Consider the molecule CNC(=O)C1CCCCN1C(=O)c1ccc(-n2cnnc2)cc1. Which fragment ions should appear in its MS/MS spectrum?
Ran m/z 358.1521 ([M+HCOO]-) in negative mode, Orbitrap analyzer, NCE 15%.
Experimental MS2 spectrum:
LARGE (over 30%): 44.9981	167.0828 [C8H11N2O2-]	312.1468 [C16H18N5O2-]
MEDIUM (5 to 30%): 117.0461
